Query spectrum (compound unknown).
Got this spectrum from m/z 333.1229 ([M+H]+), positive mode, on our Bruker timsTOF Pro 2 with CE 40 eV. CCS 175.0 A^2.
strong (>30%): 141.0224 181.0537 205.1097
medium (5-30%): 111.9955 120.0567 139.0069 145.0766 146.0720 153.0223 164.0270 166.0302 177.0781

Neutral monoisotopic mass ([M+H]+): 333.1229 - 1.0073 = 332.1156 Da
Got 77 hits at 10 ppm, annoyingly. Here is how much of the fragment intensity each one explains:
C10H14F2N8O3 -0.2 ppm, 100%
C15H17ClN6O +1.2 ppm, 100%
C14H17N6O2P +1.7 ppm, 100%
C15H16F4N2O2 +2.5 ppm, 100%
C13H13FN8O2 +3.2 ppm, 100%
Equally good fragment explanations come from C15H17ClN6O and C10H14F2N8O3. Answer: C15H17ClN6O, with +1.2 ppm error and RDBE 10.
Fragment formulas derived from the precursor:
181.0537 C9H10ClN2+, loss of C6H8N4O
146.0720 C8H8N3+, loss of C7H10ClN3O
141.0224 C6H6ClN2+, loss of C9H12N4O
139.0069 C6H4ClN2+, loss of C9H14N4O
111.9955 C5H3ClN+, loss of C10H15N5O
Parts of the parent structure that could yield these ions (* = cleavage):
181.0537 *C1CCN(c2ncccc2Cl)C1
111.9955 *c1ncccc1Cl
These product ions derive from CNC(=O)c1ccc(NC2CCN(c3ncccc3Cl)C2)nn1, molecular formula C15H17ClN6O.
